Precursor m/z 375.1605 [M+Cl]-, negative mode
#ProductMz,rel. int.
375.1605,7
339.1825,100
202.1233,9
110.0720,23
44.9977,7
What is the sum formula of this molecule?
C19H24N4O2
Sum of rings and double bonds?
10
Structure, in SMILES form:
Cc1cc(NC(=O)NC2CC3(CCCC3)Oc3ccccc32)n(C)n1
MS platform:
Orbitrap ID-X
Collision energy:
NCE 20
